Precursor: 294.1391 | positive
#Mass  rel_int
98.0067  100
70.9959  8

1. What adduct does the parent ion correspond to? [M+H]+
2. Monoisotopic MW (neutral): 293.1310
3. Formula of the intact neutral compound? C13H19N5OS
4. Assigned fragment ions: 98.0067 C4H4NS+
5. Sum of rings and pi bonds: 7
6. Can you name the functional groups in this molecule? tertiary amine; piperidine; thiazole
7. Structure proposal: CN(C)c1noc(C2CCN(Cc3cncs3)CC2)n1
8. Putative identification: N,N-dimethyl-5-{1-[(1,3-thiazol-5-yl)methyl]piperidin-4-yl}-1,2,4-oxadiazol-3-amine
9. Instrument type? Bruker timsTOF Pro 2
10. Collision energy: 60 eV
11. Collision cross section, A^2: 166.0
